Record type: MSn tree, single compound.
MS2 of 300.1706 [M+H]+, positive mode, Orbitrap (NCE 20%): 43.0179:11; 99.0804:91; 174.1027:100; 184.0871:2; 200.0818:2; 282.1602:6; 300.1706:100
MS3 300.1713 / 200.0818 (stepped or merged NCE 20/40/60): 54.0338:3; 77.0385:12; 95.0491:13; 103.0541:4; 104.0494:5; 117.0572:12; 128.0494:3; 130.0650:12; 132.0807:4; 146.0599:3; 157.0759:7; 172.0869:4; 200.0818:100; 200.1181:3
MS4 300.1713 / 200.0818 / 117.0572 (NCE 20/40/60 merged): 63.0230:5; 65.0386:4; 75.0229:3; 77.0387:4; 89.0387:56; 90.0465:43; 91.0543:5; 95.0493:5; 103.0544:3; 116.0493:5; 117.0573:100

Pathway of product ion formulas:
C17H22N3O2+, minus C6H12O gives C11H10N3O+
Give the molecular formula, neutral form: C17H21N3O2. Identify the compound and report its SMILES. C1(C)CC(C)OC1C(=O)Nc1nn(-c2ccccc2)cc1C.
